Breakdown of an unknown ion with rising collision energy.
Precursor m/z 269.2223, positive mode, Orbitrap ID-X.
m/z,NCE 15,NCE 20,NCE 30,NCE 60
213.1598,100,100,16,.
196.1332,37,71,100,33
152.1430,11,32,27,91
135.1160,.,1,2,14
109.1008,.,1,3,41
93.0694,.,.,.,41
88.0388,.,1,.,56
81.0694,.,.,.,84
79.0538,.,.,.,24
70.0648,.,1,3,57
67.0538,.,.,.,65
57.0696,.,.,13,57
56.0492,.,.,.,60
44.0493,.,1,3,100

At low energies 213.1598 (C11H21N2O2+) dominates the spectrum; 44.0493 (C2H6N+) does so at high energies.
Question: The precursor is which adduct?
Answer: [M+H]+
Question: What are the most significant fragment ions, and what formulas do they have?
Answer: 213.1598 C11H21N2O2+, 196.1332 C11H18NO2+, 152.1430 C10H18N+, 135.1160 C10H15+, 109.1008 C8H13+, 93.0694 C7H9+, 88.0388 C3H6NO2+, 81.0694 C6H9+
Question: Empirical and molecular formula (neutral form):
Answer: C15H28N2O2
Question: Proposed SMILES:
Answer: CC(C)(C)OC(=O)N1CCC2(CCCCC2N)CC1
Question: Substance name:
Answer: tert-butyl 7-amino-3-azaspiro[5.5]undecane-3-carboxylate
